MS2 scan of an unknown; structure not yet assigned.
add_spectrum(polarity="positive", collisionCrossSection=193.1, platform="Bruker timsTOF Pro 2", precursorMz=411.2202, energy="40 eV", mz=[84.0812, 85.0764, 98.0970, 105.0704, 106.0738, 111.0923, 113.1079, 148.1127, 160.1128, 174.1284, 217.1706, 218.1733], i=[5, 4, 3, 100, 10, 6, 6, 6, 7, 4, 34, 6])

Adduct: [M+H]+
Precursor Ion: C23H28FN4O2+
Formula: C23H27FN4O2
Groups: tertiary amine; benzene ring; aryl fluoride
Smiles: c1ccc(CN2CCCN(Cc3nc(COc4ccc(F)cc4)no3)CC2)c(C)c1
